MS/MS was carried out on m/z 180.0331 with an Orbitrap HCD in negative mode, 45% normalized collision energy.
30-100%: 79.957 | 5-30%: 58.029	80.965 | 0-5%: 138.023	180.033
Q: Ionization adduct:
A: [M-H]-
Q: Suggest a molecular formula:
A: C5H11NO4S
Q: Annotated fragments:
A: 80.965 HO3S-, 79.957 O3S-, 58.029 C2H4NO-
Q: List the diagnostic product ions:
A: 79.957 = SO3 radical anion
Q: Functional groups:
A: amide, sulfonic acid
Q: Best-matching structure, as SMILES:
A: CC(=O)NCCCS(=O)(=O)O
Q: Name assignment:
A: Acamprosate
